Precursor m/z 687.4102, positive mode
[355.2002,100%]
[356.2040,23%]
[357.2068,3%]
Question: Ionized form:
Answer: [2M+Na]+
Question: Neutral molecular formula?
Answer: C19H28N2O3
Question: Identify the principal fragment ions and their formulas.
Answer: 355.2002 C19H28N2NaO3+
Question: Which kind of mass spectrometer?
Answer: Bruker timsTOF Pro 2
Question: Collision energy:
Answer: 20 eV
Question: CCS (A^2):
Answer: 257.2
